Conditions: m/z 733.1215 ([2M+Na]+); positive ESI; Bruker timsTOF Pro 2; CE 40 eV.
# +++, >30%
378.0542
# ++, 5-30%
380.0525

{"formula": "C16H18ClNO4S", "rdbe": "8"}
